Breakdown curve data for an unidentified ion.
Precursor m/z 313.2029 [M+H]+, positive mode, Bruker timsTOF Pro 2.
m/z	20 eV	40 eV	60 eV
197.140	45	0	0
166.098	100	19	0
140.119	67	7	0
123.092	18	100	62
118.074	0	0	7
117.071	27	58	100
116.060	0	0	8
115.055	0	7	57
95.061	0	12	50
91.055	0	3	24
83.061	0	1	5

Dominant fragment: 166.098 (C8H12N3O+) at low energy, 117.071 (C9H9+) at high energy.
Q: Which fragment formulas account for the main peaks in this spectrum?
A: 197.140 C9H17N4O+; 166.098 C8H12N3O+; 140.119 C7H14N3+; 123.092 C7H11N2+; 117.071 C9H9+; 115.055 C9H7+; 95.061 C5H7N2+; 91.055 C7H7+
Q: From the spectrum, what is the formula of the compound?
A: C18H24N4O
Q: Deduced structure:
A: Cc1cc(CC(C)NC(=O)N(C)C2CCc3ccccc32)n[nH]1
